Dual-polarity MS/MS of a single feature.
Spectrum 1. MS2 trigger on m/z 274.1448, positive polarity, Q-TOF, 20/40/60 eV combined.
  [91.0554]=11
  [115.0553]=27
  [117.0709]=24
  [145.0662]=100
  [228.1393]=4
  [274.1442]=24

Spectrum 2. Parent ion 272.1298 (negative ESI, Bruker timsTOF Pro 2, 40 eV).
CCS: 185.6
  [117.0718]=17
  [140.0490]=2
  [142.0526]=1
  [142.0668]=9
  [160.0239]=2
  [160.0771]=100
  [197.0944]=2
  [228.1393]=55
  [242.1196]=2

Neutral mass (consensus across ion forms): 273.1375 from 274.1448 as [M+H]+, 273.1371 from 272.1298 as [M-H]-
{"formula": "C16H19NO3", "fragments": "from the [M-H]- precursor, 228.1393 C15H18NO-; 160.0771 C10H10NO-; 142.0668 C10H8N-; 117.0718 C9H9-", "smiles": "CC1(C(=O)O)CCN(C(=O)c2ccc3c(c2)CCC3)C1"}
